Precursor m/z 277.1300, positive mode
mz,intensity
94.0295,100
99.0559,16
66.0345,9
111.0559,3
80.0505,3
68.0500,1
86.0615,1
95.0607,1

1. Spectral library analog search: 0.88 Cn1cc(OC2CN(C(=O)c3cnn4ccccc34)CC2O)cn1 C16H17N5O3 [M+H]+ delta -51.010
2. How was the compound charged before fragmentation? [M+H]+
3. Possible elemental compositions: C13H16N4O3 (+1.7 ppm), C10H20ClF3N2O (+4.0 ppm), C11H21N2O4P (-4.2 ppm), C11H13FN8 (-7.2 ppm); 16 CHNOPSFCl formulas within 10 ppm
4. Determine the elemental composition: C13H16N4O3
5. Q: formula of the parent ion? C13H17N4O3+
6. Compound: N-[(3S,4S)-4-[(1-methyl-1H-pyrazol-4-yl)oxy]oxolan-3-yl]-1H-pyrrole-2-carboxamide
7. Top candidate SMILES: c1(C(=O)NC2COCC2Oc2cnn(C)c2)ccc[nH]1
8. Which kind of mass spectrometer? Bruker timsTOF Pro 2
9. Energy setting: 60 eV
10. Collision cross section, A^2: 162.1
